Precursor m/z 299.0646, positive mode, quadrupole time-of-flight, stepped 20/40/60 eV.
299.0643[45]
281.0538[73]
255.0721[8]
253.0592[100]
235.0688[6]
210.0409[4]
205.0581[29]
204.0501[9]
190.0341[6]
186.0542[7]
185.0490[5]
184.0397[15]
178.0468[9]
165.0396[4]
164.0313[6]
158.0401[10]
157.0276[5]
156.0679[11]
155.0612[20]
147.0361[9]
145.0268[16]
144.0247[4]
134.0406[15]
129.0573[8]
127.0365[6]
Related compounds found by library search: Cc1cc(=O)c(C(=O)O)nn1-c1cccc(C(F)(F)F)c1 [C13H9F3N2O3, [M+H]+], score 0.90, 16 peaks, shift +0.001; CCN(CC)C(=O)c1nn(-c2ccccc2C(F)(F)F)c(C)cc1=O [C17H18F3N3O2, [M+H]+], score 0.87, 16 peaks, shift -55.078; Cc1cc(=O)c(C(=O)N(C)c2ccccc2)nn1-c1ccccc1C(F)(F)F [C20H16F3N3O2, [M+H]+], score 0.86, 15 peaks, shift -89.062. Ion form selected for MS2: [M+H]+. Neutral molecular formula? C13H9F3N2O3. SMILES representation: Cc1cc(=O)c(C(=O)O)nn1-c1ccccc1C(F)(F)F.
